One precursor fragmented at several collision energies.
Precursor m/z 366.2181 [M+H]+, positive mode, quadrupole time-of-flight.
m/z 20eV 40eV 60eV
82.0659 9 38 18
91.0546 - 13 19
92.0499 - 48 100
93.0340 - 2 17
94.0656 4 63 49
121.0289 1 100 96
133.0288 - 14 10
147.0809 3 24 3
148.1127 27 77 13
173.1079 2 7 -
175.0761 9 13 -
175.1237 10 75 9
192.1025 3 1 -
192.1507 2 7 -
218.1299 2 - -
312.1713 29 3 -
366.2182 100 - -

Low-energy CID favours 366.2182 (C22H28N3O2+), whereas high-energy CID favours 92.0499 (C6H6N+).
{"fragments": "312.1713 C18H22N3O2+; 175.1237 C11H15N2+; 175.0761 C11H11O2+; 148.1127 C10H14N+; 147.0809 C10H11O+; 133.0288 C8H5O2+; 121.0289 C7H5O2+; 94.0656 C6H8N+", "formula": "C22H27N3O2", "smiles": "O=C(NC1CCN(Cc2cccnc2)CC1)c1ccccc1OCC1CC1"}
